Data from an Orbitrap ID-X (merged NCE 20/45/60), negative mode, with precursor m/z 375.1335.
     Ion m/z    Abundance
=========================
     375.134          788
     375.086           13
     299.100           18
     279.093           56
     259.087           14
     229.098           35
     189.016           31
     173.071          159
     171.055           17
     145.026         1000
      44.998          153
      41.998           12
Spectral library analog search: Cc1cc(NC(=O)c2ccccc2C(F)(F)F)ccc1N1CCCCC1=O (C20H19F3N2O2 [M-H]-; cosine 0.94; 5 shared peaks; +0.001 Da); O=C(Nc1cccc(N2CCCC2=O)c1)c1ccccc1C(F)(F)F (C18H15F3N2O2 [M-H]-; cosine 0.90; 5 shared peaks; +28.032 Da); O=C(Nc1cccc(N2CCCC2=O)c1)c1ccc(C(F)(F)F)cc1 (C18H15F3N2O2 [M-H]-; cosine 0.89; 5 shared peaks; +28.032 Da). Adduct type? [M-H]-. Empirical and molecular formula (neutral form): C20H19F3N2O2. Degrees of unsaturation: 11. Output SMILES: CCC(=O)N1CCCc2ccc(NC(=O)c3ccccc3C(F)(F)F)cc21.
